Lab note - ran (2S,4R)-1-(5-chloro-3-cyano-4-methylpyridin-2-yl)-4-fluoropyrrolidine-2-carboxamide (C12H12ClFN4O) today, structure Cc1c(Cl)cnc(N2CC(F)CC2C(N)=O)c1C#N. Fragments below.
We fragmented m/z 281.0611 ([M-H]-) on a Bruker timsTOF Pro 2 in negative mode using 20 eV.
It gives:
|peak_mz|Rel. Int.|label|
|:---|:---|:---|
|281.061|100|C12H11ClFN4O-|
|261.055|69|C12H10ClN4O-|
|166.018|32|C7H5ClN3-|
|218.049|25|C11H9ClN3-|
|234.044|5|C11H9ClN3O-|
|191.038|3|C10H8ClN2-|
|244.028|3|C12H7ClN3O-|
|216.034|3||
|238.055|2|C11H10ClFN3-|
Ion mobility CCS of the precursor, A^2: 157.6
